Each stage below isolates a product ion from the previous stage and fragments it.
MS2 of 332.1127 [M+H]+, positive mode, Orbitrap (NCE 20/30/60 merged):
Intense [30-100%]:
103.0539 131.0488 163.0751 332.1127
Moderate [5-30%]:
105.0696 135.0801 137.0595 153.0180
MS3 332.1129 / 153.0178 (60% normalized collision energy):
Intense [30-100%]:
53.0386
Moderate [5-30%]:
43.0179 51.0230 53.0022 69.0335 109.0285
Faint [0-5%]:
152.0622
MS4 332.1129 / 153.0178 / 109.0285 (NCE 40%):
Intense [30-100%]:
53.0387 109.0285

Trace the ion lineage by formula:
C17H18NO6+, minus C10H13NO2 gives C7H5O4+, minus CO2 gives C6H5O2+
Write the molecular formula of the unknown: C17H17NO6. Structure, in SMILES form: COc1cccc2c1OCC(NC(=O)c1cc(C)c(C(=O)O)o1)C2.
